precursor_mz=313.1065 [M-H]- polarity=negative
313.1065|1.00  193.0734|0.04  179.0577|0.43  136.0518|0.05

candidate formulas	C12H27O3PS2 (-0.5 ppm), C12H23ClO7 (+1.7 ppm), C12H19N4O4P (-2.0 ppm), C11H23O8P (+2.3 ppm), C14H14N6O3 (+3.3 ppm); 25 CHNOPSFCl formulas within 5 ppm
formula	C14H14N6O3
smiles	Cn1c(=O)c2c(ncn2CC(=O)Nc2ccncc2)n(C)c1=O
instrument	Orbitrap ID-X
collision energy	NCE 20%
